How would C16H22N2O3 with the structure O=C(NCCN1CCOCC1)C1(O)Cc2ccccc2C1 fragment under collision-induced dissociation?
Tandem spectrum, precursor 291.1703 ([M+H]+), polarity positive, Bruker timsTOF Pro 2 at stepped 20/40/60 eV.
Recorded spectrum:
114.092:8[C6H12NO+] 115.055:88[C9H7+] 133.066:3[C9H9O+] 143.050:55[C10H7O+] 186.092:75[C12H12NO+] 204.102:66[C12H14NO2+] 291.171:100[C16H23N2O3+]
Ion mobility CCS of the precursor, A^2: 172.0
